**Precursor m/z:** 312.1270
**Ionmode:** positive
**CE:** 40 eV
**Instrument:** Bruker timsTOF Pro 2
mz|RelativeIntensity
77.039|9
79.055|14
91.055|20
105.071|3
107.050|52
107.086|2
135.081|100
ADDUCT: [M+H]+
NEUTRAL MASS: 311.1191
PRECURSOR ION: C15H22NO4S+
FRAGMENTS: 135.081 C9H11O+, 107.050 C7H7O+, 91.055 C7H7+
DIAGNOSTIC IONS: 91.055 = benzyl/tropylium; 77.039 = phenyl
FORMULA: C15H21NO4S
RDBE: 6
GROUPS: amide; benzene ring
SMILES: CCOc1cccc(CNC(=O)C2CCCCS2(=O)=O)c1
